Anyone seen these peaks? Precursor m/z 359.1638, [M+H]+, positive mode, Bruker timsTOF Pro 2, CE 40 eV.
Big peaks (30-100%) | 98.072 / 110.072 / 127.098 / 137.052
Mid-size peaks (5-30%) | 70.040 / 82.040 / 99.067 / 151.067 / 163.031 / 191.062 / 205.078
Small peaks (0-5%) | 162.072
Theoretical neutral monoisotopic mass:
358.1554
Formula, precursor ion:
C17H20FN6O2+
Which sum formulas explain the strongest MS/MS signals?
127.098 C5H11N4+, 110.072 C5H8N3+, 98.072 C4H8N3+
Note: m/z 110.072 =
C5H8N3+
Based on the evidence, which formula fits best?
C17H19FN6O2
What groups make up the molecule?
amide; benzene ring; aryl fluoride
Give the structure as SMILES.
c1(-c2ccc(F)cc2)noc(CCCC(=O)NCc2nncn2CC)n1
